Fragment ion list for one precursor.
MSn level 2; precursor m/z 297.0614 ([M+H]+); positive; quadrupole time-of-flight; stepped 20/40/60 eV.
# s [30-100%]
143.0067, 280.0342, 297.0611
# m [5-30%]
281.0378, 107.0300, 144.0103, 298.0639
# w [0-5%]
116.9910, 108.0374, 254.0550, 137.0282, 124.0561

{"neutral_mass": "296.0528", "formula": "C14H11ClF2N2O", "rdbe": "9", "groups": "amide; aniline nitrogen; benzene ring; aryl fluoride; aryl chloride", "smiles": "NC(=O)c1ccc(NCc2ccc(F)c(Cl)c2)cc1F"}
